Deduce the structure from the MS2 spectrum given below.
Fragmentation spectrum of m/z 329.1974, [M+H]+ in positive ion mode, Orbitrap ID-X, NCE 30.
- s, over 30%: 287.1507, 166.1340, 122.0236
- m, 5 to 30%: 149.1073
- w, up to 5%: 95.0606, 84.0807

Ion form [M+H]+; neutral M computed as 329.1974 - 1.0073 = 328.1901.
Tolerance 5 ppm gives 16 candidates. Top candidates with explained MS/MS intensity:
C18H24N4O2 +0.6 ppm, 100%
C11H24N10S -1.5 ppm, 80%
C15H25FN4O3 -2.9 ppm, 72%
C13H25ClN8 +3.2 ppm, 80%
C16H29N2O3P -4.4 ppm, 52%
With C18H24N4O2, the peak at m/z 122.0236 becomes C6H4NO2+; with C11H24N10S it stays unassigned.
Looks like C18H24N4O2 is the answer: fragments fit, +0.6 ppm, RDBE 9.
Product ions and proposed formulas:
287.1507 C15H19N4O2+, loss of propene (C3H6)
166.1340 C9H16N3+, loss of C9H9NO2
149.1073 C9H13N2+, loss of C9H12N2O2
122.0236 C6H4NO2+, loss of C12H21N3
Substructure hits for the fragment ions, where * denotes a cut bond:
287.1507 *Oc1ccc(C(=O)N2CCCC(c3cnn(C)c3)C2)cn1
166.1340 *N1CCCC(c2cnn(C)c2)C1
149.1073 *CCCC(C*)c1cnn(C)c1
122.0236 *Oc1ccc(C(*)=O)cn1
With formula C18H24N4O2, the structure that explains the spectrum is CC(C)Oc1ccc(C(=O)N2CCCC(c3cnn(C)c3)C2)cn1.
